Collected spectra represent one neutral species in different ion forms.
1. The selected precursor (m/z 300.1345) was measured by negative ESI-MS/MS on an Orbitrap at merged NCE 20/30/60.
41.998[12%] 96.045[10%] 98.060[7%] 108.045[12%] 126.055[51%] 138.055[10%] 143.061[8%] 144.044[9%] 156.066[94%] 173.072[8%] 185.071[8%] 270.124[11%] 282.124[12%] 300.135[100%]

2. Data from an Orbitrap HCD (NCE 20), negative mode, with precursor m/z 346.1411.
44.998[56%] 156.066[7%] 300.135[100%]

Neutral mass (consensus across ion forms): 301.1418 from 300.1345 as [M-H]-, 301.1429 from 346.1411 as [M+HCOO]-
1. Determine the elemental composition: C16H19N3O3
2. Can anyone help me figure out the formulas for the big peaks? from the [M+HCOO]- precursor, 300.135 C16H18N3O3-, 156.066 C7H10NO3-
3. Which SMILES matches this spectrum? O=C(NCC(O)c1ccc(-n2cccn2)cc1)C1CCOC1
